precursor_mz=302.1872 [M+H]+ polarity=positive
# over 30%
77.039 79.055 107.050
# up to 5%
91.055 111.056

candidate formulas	C9H25ClFN7O (+2.0 ppm), C17H23N3O2 (+3.0 ppm), C14H24F5N (-9.9 ppm); 16 CHNOPSFCl formulas within 10 ppm
formula	C17H23N3O2
fragments	107.050 C7H7O+; 79.055 C6H7+; 77.039 C6H5+
smiles	CCCc1nnc(NCc2ccccc2OC2CCCC2)o1
name	N-{[2-(cyclopentyloxy)phenyl]methyl}-5-propyl-1,3,4-oxadiazol-2-amine
instrument	Bruker timsTOF Pro 2
collision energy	60 eV
ccs	174.9
